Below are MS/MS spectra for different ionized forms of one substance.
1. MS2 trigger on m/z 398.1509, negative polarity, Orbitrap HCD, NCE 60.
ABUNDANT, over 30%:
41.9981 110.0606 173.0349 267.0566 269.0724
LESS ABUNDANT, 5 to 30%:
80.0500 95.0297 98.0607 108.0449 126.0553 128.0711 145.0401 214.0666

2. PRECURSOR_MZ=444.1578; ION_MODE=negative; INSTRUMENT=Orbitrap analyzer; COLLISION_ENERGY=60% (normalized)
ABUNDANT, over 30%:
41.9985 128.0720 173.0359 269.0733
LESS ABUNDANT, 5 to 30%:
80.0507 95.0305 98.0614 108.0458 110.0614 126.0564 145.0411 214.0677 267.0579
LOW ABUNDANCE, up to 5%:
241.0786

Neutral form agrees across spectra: 399.1582 from 398.1509 as [M-H]-; 399.1596 from 444.1578 as [M+HCOO]-.
- Formula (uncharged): C21H22FN3O4
- MS2 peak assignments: from the [M-H]- precursor, 173.0349 C9H5N2O2-; 128.0711 C6H10NO2-; 110.0606 C6H8NO-; 95.0297 C6H4F-; 41.9981 CNO-
- Structure, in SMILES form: NC(=O)C1(CNC(=O)c2cccc(NC(=O)c3ccc(F)cc3)c2)CCOCC1
